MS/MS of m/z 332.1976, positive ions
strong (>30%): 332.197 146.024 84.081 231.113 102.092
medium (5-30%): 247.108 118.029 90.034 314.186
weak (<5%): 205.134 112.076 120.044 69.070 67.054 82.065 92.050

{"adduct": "[M+H]+", "candidate_formulas": "C11H25N9OS (+0.1 ppm), C18H25N3O3 (+2.2 ppm), C15H29ClF3NO (+4.1 ppm), C18H28ClF2N (+7.5 ppm); 24 CHNOPSFCl formulas within 10 ppm", "formula": "C18H25N3O3", "fragments": "314.186 C18H24N3O2+, 247.108 C13H15N2O3+, 231.113 C13H15N2O2+, 146.024 C8H4NO2+, 118.029 C7H4NO+, 102.092 C5H12NO+, 90.034 C6H4N+, 84.081 C5H10N+", "diagnostic_ions": "84.081 = tetrahydropyridinium (piperidine type)", "rdbe": "8", "smiles": "O=C(Nc1cccc(C(=O)N2CCCCC2)c1)N1CCCC(O)C1", "instrument": "Bruker timsTOF Pro 2", "collision_energy": "20/40/60 eV combined", "ccs": "184.5"}
